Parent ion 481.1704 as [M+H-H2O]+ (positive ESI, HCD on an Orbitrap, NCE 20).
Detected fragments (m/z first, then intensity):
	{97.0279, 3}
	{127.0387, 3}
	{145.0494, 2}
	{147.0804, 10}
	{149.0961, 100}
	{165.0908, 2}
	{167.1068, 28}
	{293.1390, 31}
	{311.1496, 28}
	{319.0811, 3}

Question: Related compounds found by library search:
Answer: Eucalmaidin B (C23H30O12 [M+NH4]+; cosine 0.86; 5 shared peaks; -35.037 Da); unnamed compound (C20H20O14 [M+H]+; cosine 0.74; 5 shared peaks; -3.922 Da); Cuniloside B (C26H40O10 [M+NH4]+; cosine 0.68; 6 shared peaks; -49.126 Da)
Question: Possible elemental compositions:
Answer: C23H30O12 (-0.1 ppm), C18H32F5N2O4PS (-0.7 ppm), C22H33F3O5S2 (+3.1 ppm), C17H32ClN6O7P (-4.4 ppm), C27H30O7S (+4.9 ppm); 196 CHNOPSFCl formulas within 5 ppm
Question: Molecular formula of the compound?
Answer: C23H30O12
Question: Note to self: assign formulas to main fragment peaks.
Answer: 311.1496 C16H23O6+, 293.1390 C16H21O5+, 167.1068 C10H15O2+, 149.0961 C10H13O+, 147.0804 C10H11O+, 127.0387 C6H7O3+
Question: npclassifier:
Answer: Shikimates and Phenylpropanoids; Phenolic acids (C6-C1); Gallotannins
Question: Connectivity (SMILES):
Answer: CC(C)(O)C1CC=C(C(=O)OCC2OC(Oc3cc(C(=O)O)cc(O)c3O)C(O)C(O)C2O)CC1
Question: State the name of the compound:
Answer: cypellocarpin A
